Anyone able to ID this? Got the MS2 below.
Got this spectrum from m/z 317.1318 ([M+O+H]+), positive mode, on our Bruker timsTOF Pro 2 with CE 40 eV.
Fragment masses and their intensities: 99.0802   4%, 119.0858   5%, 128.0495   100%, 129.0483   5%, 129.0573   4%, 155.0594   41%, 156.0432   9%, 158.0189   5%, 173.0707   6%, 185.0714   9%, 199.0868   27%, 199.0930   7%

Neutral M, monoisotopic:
300.1296
Best-matching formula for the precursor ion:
C17H21N2O2S+
Identify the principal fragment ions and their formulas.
199.0868 C12H11N2O+, 155.0594 C10H7N2+, 128.0495 C9H6N+
Which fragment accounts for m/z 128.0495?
C9H6N+
Fragment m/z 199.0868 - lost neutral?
C5H10OS
Assigned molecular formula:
C17H20N2OS
RDBE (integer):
9
Moieties:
amide; thioether; benzene ring; pyridine
Annotated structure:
O=C(NCCSC1CCCC1)c1ccc2ccccc2n1
